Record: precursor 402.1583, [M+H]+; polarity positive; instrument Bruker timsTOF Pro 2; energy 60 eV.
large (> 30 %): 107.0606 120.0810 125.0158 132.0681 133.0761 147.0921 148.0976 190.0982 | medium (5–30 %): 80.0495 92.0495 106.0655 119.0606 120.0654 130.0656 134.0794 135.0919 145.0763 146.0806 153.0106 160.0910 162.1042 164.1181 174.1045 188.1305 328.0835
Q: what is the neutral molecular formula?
C21H24ClN3O3
Please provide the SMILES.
CC1CN(c2ccc(CNC(=O)C3Cc4cc(Cl)ccc4O3)cn2)CC(C)O1
